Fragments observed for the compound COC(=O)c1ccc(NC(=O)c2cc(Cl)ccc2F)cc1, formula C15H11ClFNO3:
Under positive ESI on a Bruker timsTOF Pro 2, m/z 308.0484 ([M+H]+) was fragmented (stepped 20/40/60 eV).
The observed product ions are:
{"peakList": [[77.039, 7, "C6H5+"], [108.984, 11, "C6H2Cl+"], [128.991, 46, "C6H3ClF+"], [156.986, 100, "C7H3ClFO+"], [232.033, 11, "C13H8ClFN+"], [264.059, 25, "C14H12ClFNO+"], [276.023, 26, "C14H8ClFNO2+"], [308.049, 45, "C15H12ClFNO3+"]]}
CCS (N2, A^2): 169.8
